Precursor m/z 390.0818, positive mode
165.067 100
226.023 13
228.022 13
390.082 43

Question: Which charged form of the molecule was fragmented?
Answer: [M+H]+
Question: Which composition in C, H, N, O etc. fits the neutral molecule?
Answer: C18H20BrN3O2
Question: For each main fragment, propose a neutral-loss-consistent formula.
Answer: 226.023 C10H13BrN+, 165.067 C8H9N2O2+
Question: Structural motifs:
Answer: methoxy; urea; benzene ring; pyridine; aryl bromide
Question: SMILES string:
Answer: COc1ccc(NC(=O)N2CC(Cc3ccccc3Br)C2)c(C)n1
Question: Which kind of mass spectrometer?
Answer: Bruker timsTOF Pro 2
Question: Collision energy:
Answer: 20 eV
Question: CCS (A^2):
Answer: 189.3
